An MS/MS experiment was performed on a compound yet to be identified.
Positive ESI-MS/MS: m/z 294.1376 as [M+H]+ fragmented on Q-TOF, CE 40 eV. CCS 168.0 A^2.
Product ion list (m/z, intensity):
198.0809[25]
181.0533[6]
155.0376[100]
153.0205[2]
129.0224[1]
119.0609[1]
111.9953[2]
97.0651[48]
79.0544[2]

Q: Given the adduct [M+H]+, what is the neutral mass? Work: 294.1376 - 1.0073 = 293.1303 Da.
Taking C15H20ClN3O from the 24 candidates at 10 ppm (+2.8 ppm error, RDBE 7).
Taking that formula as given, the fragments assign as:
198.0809 C9H13ClN3+, loss of C6H8O
181.0533 C9H10ClN2+, loss of C6H11NO
155.0376 C7H8ClN2+, loss of C8H13NO
97.0651 C6H9O+, loss of C9H12ClN3
Annotation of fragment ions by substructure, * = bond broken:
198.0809 *N1CCN(c2ccc(Cl)cn2)CC1
181.0533 *CCN(CC*)c1ccc(Cl)cn1
97.0651 *C(=O)C1CC1(C)C
What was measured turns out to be O=C(C1CC1(C)C)N1CCN(c2ccc(Cl)cn2)CC1, i.e. C15H20ClN3O.
